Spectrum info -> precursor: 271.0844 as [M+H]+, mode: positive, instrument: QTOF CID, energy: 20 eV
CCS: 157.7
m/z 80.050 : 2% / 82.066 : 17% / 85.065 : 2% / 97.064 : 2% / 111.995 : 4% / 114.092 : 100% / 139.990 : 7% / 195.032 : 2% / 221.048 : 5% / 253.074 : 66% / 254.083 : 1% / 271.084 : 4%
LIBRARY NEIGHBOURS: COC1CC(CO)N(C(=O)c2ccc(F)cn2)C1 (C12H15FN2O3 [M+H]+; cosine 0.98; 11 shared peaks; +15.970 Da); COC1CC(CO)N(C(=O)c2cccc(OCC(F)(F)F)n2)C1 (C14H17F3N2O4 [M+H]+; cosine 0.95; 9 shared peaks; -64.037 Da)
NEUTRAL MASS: 270.0771
CANDIDATE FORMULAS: C12H15ClN2O3 (0.0 ppm), C7H12F2N4O5 (-1.7 ppm), C10H11F5N2O (-7.5 ppm); 31 CHNOPSFCl formulas within 10 ppm
FORMULA: C12H15ClN2O3
PRECURSOR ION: C12H16ClN2O3+
FRAGMENTS: 253.074 C12H14ClN2O2+, 114.092 C6H12NO+, 82.066 C5H8N+
SMILES: COC1CC(CO)N(C(=O)c2ccc(Cl)cn2)C1
